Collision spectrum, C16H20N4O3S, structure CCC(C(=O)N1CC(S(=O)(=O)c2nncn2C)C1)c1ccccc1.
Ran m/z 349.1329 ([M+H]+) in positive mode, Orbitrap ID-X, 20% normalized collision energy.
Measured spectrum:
**major (30-100%)** 285.171
**moderate (5-30%)** 56.049 [C3H6N+]; 84.055 [C3H6N3+]; 110.071; 119.085 [C9H11+]; 122.071; 124.087; 140.082; 167.092; 186.033 [C6H8N3O2S+]; 203.060 [C6H11N4O2S+]; 349.132 [C16H21N4O3S+]
**minor (0-5%)** 91.054 [C7H7+]; 139.098; 202.123 [C13H16NO+]; 258.160
